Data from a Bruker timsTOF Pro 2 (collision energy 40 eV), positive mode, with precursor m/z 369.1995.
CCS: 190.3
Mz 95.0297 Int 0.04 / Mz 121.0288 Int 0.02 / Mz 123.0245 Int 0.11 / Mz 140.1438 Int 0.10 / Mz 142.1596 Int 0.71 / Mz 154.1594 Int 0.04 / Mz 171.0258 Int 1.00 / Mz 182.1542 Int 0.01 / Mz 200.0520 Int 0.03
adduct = [M+H]+
neutral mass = 368.1911
formula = C19H26F2N2O3
smiles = CC(C)(C)C1CCN(C(=O)CNC(=O)c2ccccc2OC(F)F)CC1
